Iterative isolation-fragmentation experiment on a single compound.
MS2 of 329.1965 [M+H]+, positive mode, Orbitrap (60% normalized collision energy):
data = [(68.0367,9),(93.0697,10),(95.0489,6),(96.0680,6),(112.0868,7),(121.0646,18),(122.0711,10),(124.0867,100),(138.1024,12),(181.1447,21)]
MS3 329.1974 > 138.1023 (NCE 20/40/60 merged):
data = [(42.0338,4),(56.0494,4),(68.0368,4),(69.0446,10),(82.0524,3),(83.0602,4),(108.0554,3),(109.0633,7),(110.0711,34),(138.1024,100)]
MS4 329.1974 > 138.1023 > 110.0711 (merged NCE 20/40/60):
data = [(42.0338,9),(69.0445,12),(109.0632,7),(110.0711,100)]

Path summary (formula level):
C18H25N4O2+ -(C11H13NO2)-> C7H12N3+ -(C2H4)-> C5H8N3+
FORMULA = C18H24N4O2
SMILES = CCn1ccnc1N1CCN(C(=O)C(C)Oc2ccccc2)CC1
